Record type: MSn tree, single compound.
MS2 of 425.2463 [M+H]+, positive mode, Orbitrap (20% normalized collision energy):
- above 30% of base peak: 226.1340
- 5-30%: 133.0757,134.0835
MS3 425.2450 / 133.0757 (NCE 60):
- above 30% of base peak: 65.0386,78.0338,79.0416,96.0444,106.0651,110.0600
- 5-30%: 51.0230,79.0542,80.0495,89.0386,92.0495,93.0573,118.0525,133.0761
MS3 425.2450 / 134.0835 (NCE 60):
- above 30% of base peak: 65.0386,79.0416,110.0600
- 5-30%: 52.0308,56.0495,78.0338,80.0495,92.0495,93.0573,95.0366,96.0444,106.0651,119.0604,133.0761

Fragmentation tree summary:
C26H29N6+, minus C18H20N4 gives C8H9N2+
C26H29N6+, minus C18H19N4 gives C8H10N2+
What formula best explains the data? C26H28N6. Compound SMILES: c1ccc(CN(CCN(Cc2ccccn2)Cc2ccccn2)Cc2ccccn2)nc1. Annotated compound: TPEN.
